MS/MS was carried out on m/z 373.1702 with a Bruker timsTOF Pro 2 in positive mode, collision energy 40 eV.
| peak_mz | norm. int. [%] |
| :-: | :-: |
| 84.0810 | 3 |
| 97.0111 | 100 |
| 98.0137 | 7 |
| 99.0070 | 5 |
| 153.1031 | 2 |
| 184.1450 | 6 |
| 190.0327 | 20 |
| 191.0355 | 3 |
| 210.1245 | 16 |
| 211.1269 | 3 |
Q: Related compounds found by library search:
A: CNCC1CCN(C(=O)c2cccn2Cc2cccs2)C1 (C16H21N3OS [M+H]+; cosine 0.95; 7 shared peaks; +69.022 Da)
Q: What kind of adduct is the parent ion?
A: [M+H]+
Q: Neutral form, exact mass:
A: 372.1620
Q: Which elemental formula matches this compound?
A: C19H24N4O2S
Q: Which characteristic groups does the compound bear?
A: amide, lactam, secondary amine, piperidine, piperazine, thiophene
Q: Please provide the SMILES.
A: O=C(c1cccn1Cc1cccs1)N1CCCC(N2CCNCC2=O)C1
Q: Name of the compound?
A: 1-(1-{1-[(thiophen-2-yl)methyl]-1H-pyrrole-2-carbonyl}piperidin-3-yl)piperazin-2-one
